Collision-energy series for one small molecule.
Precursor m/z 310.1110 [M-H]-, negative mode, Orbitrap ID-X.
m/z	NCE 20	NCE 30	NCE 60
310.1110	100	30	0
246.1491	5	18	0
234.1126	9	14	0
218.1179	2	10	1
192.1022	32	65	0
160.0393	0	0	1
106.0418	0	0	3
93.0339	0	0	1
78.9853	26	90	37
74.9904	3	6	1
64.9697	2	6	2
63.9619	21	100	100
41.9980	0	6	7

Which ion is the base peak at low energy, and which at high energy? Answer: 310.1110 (C15H20NO4S-) and 63.9619 (O2S-), respectively.
{"fragments": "246.1491 C15H20NO2-; 218.1179 C13H16NO2-; 192.1022 C11H14NO2-; 78.9853 CH3O2S-; 63.9619 O2S-", "formula": "C15H21NO4S", "smiles": "CCCCOc1ccc(C(=O)NC2CCS(=O)(=O)C2)cc1"}
